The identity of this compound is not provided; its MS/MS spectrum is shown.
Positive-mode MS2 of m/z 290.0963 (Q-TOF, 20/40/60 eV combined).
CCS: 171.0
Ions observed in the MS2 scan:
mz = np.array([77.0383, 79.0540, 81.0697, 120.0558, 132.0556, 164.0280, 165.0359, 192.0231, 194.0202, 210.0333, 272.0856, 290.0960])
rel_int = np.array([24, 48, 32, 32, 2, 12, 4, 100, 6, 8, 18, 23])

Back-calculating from [M+H]+, 290.0963 - 1.0073 yields a neutral mass of 289.0890 Da.
Mass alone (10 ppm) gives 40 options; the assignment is C14H15N3O2S, error +1.8 ppm, RDBE 9.
Given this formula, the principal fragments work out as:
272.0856 C14H14N3OS+, loss of water (H2O)
210.0333 C8H8N3O2S+, loss of C6H8
192.0231 C8H6N3OS+, loss of C6H10O
164.0280 C7H6N3S+, loss of C7H10O2
81.0697 C6H9+, loss of C8H7N3O2S
79.0540 C6H7+, loss of C8H9N3O2S
77.0383 C6H5+, loss of C8H11N3O2S
For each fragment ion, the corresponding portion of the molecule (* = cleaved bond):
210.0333 *OC(=O)c1csc(-c2cnn(C)c2)n1
192.0231 *C(=O)c1csc(-c2cnn(C)c2)n1
164.0280 *c1csc(-c2cnn(C)c2)n1
81.0697 *C1(C2CC2)CC1
Match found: C14H15N3O2S / Cn1cc(-c2nc(C(=O)OC3(C4CC4)CC3)cs2)cn1
